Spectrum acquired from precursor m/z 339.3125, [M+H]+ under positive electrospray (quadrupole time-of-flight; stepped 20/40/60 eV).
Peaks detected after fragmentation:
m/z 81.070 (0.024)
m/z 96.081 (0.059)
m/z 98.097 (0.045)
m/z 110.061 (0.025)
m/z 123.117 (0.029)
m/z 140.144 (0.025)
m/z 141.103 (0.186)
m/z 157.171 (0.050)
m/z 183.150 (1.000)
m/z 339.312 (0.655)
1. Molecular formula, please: C19H38N4O
2. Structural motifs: secondary amine, tertiary amine, urea, piperidine
3. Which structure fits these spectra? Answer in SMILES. CC(C)N1CCCC(CNC(=O)NC2CC(C)(C)NC(C)(C)C2)C1
